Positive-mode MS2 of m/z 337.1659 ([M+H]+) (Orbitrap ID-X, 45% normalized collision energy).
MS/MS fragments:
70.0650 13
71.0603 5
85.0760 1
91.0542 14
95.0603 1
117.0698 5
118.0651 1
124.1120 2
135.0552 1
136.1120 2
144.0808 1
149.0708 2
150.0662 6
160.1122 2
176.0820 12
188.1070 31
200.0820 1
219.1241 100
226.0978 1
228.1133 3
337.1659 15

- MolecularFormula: C19H20N4O2
- Structure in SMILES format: Cc1ccc2oc(N3CCN(C(=O)Cc4ccccc4)CC3)nc2n1
